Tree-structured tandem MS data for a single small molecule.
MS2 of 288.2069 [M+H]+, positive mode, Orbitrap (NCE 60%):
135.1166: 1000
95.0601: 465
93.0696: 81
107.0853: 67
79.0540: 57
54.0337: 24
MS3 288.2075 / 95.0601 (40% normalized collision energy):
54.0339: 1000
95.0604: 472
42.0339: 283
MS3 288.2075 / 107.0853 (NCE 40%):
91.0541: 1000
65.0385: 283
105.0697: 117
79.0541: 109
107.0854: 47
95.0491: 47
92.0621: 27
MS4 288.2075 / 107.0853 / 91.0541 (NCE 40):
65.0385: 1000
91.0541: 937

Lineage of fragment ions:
C17H26N3O+, minus C12H19NO gives C5H7N2+
C17H26N3O+, minus C9H15N3O gives C8H11+, minus CH4 gives C7H7+
Formula	C17H25N3O
Smiles	C(=O)(N(C)Cc1nccn1C)C12CC3CC(CC(C3)C1)C2
